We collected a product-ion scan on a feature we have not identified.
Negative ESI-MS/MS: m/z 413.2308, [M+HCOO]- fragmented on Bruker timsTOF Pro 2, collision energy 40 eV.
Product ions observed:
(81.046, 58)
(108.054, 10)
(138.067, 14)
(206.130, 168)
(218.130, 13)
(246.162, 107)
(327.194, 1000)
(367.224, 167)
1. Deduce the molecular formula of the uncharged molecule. C20H28N6O
2. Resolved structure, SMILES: Cn1cc(C(=O)NCc2nnc(C3CC3)n2C2CC2)c(C2CCCCC2)n1
